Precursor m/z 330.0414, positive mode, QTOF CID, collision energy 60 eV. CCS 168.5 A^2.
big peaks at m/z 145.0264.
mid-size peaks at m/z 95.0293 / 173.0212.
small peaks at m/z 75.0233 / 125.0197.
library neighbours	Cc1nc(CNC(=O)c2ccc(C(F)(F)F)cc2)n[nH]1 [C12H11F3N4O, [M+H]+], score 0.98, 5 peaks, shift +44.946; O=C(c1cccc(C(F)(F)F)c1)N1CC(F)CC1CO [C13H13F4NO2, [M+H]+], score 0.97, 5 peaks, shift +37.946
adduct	[M+H]+
candidate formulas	C9H16NO8PS (+2.1 ppm), C14H10F3NO3S (+2.4 ppm), C18H8N3O2P (-3.9 ppm), C13H16NO3PS2 (+9.7 ppm); 94 CHNOPSFCl formulas within 10 ppm
formula	C14H10F3NO3S
groups	ester, amide, methoxy, benzene ring, thiophene, trifluoromethyl
smiles	c1(C(=O)Nc2cc(C(=O)OC)cs2)ccccc1C(F)(F)F
